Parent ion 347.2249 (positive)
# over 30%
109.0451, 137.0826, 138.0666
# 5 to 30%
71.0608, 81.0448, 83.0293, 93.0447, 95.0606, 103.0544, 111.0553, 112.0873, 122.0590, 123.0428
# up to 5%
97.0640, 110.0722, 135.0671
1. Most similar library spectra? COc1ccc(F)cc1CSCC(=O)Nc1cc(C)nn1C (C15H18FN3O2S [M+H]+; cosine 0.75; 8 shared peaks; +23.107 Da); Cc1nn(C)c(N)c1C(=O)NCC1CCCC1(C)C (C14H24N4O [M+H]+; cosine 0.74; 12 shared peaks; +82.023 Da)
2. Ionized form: [M+H]+
3. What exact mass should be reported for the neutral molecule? 346.2169
4. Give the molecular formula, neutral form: C19H27FN4O
5. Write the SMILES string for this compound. CCN(C(=O)c1c(C)nn(C)c1N)C(Cc1ccc(F)cc1)C(C)C
6. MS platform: Bruker timsTOF Pro 2
7. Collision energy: 60 eV
8. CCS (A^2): 180.0
